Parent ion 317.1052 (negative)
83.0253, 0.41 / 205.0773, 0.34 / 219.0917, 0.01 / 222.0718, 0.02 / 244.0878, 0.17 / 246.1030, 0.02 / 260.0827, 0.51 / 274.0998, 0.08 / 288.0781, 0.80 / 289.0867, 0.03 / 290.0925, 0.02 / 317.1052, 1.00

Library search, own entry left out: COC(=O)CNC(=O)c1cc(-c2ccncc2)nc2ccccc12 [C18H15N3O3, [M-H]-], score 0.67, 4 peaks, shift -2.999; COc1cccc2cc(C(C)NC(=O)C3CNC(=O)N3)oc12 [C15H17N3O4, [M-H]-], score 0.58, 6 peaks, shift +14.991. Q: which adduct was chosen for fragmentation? [M-H]-. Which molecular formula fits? C18H14N4O2. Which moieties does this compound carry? amide; lactam; benzene ring; pyridine. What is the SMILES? O=C1CN(C(=O)c2cc(-c3cccnc3)nc3ccccc23)CN1. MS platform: Bruker timsTOF Pro 2. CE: 20 eV. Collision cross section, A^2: 185.4.
